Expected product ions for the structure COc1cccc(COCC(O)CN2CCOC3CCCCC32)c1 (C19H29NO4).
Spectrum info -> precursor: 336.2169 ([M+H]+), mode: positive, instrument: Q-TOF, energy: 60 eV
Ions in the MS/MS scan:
77.0398 ... 16 | 78.0474 ... 12 | 91.0553 ... 75 | 106.0423 ... 9 | 121.0656 ... 100 |
154.1232 ... 4
CCS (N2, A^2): 173.4
